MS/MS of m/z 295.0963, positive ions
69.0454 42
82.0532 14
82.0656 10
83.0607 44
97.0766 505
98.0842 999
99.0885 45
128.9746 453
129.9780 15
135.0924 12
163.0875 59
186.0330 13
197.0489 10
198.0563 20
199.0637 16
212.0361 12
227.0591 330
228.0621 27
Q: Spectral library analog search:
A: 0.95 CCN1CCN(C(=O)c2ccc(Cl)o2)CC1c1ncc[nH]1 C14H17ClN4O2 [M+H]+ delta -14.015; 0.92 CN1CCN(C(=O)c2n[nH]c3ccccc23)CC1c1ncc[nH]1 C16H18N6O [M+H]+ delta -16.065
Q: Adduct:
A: [M+H]+
Q: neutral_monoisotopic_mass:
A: 294.0884
Q: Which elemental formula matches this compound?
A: C13H15ClN4O2
Q: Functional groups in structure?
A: amide; tertiary amine; piperazine; furan; imidazole; aryl chloride
Q: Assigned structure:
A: CN1CCN(C(=O)c2ccc(Cl)o2)CC1c1ncc[nH]1
Q: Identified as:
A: 4-(5-chlorofuran-2-carbonyl)-2-(1H-imidazol-2-yl)-1-methylpiperazine
Q: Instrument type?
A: Bruker timsTOF Pro 2
Q: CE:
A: 40 eV
Q: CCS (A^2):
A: 163.7
